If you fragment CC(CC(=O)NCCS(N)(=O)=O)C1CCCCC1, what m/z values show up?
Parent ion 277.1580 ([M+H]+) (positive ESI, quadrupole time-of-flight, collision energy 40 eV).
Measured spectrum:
Peak	mass/charge	norm. int.
1	77.0394	238
2	79.0550	341
3	81.0709	238
4	93.0709	727
5	107.0863	495
6	108.0119	200
7	109.1021	999
8	135.1172	993
Collision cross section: 246.4
